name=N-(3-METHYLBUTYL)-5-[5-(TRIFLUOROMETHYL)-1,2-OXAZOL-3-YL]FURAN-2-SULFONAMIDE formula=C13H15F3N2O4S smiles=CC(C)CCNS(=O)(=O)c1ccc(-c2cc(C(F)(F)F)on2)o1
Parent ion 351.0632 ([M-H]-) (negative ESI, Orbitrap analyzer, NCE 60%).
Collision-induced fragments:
64.970 | 20
65.998 | 954
68.995 | 88
136.000 | 999
